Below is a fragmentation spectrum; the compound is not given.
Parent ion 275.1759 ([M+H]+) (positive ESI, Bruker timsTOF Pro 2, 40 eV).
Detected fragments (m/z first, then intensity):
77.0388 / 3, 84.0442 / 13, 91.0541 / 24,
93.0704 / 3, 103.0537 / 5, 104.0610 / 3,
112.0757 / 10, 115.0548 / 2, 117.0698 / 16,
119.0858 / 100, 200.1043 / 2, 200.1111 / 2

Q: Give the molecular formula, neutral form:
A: C16H22N2O2
Q: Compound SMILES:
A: CCN1CC(C(=O)NCCc2cccc(C)c2)CC1=O
